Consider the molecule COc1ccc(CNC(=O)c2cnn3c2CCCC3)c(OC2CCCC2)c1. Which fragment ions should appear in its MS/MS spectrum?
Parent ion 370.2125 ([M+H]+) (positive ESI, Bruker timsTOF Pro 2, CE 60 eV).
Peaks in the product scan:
strong [> 30 %]	149.072 [C8H9N2O+], 137.061 [C8H9O2+]
medium [5–30 %]	109.065 [C7H9O+], 107.050 [C7H7O+], 94.042, 79.055 [C6H7+], 77.039 [C6H5+]
weak [≤ 5 %]	121.041 [C6H5N2O+]
